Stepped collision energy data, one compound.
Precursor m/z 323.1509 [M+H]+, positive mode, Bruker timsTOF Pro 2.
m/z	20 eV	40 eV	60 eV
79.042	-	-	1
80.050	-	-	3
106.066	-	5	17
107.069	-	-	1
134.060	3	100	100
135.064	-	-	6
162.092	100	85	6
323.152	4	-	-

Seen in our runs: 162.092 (C10H12NO+) tops the low-energy scan, 134.060 (C8H8NO+) tops the high-energy scan.
- Major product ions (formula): 162.092 C10H12NO+, 134.060 C8H8NO+, 106.066 C7H8N+
- Which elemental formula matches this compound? C18H18N4O2
- Compound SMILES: O=C(NC1CCCOC1c1ccncc1)c1cccc2[nH]ncc12
